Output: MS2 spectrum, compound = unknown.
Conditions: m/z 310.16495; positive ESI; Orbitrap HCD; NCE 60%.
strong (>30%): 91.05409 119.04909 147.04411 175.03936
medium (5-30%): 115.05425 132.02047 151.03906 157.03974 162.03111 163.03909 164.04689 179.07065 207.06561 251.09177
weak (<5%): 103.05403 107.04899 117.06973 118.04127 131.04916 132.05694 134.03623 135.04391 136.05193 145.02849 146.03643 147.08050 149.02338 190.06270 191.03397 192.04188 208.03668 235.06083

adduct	[M]+
precursor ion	C16H24NO5+
fragments	207.06561 C11H11O4+, 175.03936 C10H7O3+, 147.04411 C9H7O2+, 119.04909 C8H7O+, 91.05409 C7H7+
diagnostic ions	163.03909 = caffeoyl acylium; 147.04411 = coumaroyl acylium; 91.05409 = benzyl/tropylium
formula	C16H24NO5+
class	Hydroxycinnamic acids and derivatives
np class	Shikimates and Phenylpropanoids / Phenylpropanoids (C6-C3)
groups	ester; phenol; methoxy; quaternary ammonium; benzene ring
smiles	COc1cc(C=CC(=O)OCC[N+](C)(C)C)cc(OC)c1O
name	sinapine iodide
main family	Brassicaceae
